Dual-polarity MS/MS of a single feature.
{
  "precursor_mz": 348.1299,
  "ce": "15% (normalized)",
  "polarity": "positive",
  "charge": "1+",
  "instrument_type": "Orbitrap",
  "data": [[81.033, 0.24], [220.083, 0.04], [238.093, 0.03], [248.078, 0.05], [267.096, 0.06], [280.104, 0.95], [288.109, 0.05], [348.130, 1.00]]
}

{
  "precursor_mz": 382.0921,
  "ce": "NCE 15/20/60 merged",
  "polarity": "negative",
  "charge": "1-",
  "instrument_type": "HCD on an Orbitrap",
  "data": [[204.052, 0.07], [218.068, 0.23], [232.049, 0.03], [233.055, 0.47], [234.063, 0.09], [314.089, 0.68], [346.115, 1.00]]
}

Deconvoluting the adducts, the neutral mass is 347.1226 from 348.1299 as [M+H]+; 347.1227 from 382.0921 as [M+Cl]-.
FORMULA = C15H17N5O5
FRAGMENTS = from the [M+Cl]- precursor, 346.115 C15H16N5O5-, 314.089 C14H12N5O4-, 234.063 C9H8N5O3-, 218.068 C9H8N5O2-, 204.052 C8H6N5O2-
SMILES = COC(=O)Cn1c(NCc2ccco2)nc2c1c(=O)n(C)c(=O)n2C
